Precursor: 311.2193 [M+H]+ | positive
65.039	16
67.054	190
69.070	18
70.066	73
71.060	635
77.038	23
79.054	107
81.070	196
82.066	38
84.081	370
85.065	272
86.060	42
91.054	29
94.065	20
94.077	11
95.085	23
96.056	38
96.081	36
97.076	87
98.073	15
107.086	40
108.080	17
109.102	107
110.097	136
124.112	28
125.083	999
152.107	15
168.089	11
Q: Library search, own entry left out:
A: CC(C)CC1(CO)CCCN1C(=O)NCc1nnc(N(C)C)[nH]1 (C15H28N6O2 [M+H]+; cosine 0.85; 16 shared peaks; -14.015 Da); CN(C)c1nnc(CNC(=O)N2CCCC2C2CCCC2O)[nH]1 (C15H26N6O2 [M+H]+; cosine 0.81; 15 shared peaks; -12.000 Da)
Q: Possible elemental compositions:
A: C14H26N6O2 (+1.0 ppm), C13H31ClN4O2 (-4.9 ppm), C12H25F3N6 (+8.8 ppm); 15 CHNOPSFCl formulas within 10 ppm
Q: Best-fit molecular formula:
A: C14H26N6O2
Q: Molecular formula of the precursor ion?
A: C14H27N6O2+
Q: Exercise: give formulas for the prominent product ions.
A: 125.083 C5H9N4+; 84.081 C5H10N+; 71.060 C3H7N2+
Q: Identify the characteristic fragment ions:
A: 70.066 = pyrrolinium (proline/pyrrolidine immonium)
Q: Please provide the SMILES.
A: C(CCO)C1(C)CCCN1C(=O)NCc1nnc(N(C)C)[nH]1
Q: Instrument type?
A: Bruker timsTOF Pro 2
Q: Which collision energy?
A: 60 eV
Q: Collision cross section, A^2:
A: 172.8
